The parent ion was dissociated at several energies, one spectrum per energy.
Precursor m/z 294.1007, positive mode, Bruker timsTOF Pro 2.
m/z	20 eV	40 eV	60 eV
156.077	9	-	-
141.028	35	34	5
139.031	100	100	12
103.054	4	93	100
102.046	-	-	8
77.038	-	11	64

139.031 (C8H8Cl+) is most intense at low collision energy but is overtaken by 103.054 (C8H7+) at high collision energy.
adduct	[M+H]+
fragments	139.031 C8H8Cl+, 103.054 C8H7+, 77.038 C6H5+
formula	C14H16ClN3O2
smiles	Cc1noc(CCC(=O)NC(C)c2ccc(Cl)cc2)n1
